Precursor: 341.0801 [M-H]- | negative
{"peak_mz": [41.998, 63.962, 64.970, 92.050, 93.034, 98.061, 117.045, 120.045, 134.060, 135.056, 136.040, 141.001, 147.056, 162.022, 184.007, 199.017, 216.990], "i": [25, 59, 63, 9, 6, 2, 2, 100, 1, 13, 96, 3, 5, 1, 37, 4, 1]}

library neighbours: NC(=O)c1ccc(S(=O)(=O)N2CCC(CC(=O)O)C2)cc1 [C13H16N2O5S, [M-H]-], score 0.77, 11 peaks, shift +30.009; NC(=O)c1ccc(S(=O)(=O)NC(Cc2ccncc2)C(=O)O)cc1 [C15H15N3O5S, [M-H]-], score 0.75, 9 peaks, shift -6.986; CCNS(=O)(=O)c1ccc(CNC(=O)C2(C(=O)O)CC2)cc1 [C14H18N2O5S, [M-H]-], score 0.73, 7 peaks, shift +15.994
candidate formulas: C8H16F5N4O3P (-1.9 ppm), C10H11F5N6O2 (+3.0 ppm), C14H18N2O6S (-3.5 ppm), C15H14ClF3N4 (+4.3 ppm), C11H19ClF4O5 (+4.9 ppm); 54 CHNOPSFCl formulas within 5 ppm
formula: C14H18N2O6S
fragments: 120.045 C7H6NO-, 64.970 HO2S-, 63.962 O2S-
diagnostic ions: 41.998 = cyanate
groups: carboxylic acid; amide; methoxy; sulfonamide; benzene ring; piperidine
smiles: COC1(C(=O)O)CCN(S(=O)(=O)c2ccc(C(N)=O)cc2)CC1
instrument: Orbitrap ID-X
collision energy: NCE 60
